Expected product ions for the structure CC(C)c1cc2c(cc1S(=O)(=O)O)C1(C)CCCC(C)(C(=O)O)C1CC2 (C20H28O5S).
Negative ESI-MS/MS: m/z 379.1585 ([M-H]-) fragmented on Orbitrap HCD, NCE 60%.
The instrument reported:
277.089(999)|379.157(591)|79.957(178)|80.965(157)|278.097(89)|263.074(80)|265.090(52)|363.126(51)|319.136(41)|291.105(40)|250.066(27)
